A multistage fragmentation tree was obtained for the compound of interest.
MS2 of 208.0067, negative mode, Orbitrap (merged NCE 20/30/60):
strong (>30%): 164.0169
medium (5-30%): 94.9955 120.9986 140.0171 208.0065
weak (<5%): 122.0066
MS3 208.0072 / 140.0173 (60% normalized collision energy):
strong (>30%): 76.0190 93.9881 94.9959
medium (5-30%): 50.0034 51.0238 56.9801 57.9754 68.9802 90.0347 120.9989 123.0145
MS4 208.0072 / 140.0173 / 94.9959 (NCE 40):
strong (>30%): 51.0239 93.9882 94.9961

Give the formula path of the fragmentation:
C9H6NO3S-, minus C3O2 gives C6H6NOS-, minus CH3NO gives C5H3S-
{"adduct": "[M-H]-", "formula": "C9H7NO3S", "smiles": "O=C1CSc2ccc(C(=O)O)cc2N1"}
